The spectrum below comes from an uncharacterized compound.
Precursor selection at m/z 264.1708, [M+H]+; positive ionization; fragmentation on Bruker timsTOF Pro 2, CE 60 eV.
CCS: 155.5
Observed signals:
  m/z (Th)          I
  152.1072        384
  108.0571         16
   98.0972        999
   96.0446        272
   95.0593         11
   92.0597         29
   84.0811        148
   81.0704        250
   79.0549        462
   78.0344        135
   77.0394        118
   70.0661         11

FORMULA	C14H21N3O2
NAME	1-{3-[2-(aminomethyl)piperidin-1-yl]-3-oxopropyl}-1,2-dihydropyridin-2-one
SMILES	NCC1CCCCN1C(=O)CCn1ccccc1=O
